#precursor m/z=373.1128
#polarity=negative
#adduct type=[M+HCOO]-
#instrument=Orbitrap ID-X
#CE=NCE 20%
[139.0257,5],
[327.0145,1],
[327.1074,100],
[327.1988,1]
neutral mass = 328.1147
formula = C14H15F3N4O2
fragments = 327.1074 C14H14F3N4O2-, 139.0257 C4H3N4O2-
smiles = c1cc(C(F)(F)F)cc(C(C)(C)C(=O)NCc2n[nH]c(=O)[nH]2)c1
